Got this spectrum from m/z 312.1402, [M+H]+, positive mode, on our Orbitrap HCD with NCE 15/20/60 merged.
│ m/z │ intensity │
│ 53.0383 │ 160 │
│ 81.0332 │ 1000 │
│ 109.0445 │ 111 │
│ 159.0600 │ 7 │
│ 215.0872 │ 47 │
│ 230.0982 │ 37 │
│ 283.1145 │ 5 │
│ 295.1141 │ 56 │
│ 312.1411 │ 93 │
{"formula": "C19H18FNO2", "smiles": "Fc1ccccc1COc1cccc(CNCc2ccco2)c1"}
